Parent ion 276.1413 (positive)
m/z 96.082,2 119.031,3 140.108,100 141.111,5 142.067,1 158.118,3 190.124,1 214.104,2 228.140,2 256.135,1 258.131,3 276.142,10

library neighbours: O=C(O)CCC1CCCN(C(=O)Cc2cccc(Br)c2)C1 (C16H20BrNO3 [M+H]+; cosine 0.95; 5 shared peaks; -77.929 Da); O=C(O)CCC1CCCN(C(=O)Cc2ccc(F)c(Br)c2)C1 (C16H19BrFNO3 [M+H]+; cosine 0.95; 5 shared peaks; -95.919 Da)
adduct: [M+H]+
formula: C13H19F2NO3
fragments: 258.131 C13H18F2NO2+, 140.108 C8H14NO+
groups: carboxylic acid; amide; piperidine
smiles: CC1C(C(=O)N2CCCC(CCC(=O)O)C2)C1(F)F
instrument: Bruker timsTOF Pro 2
collision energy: 20 eV
ccs: 156.1
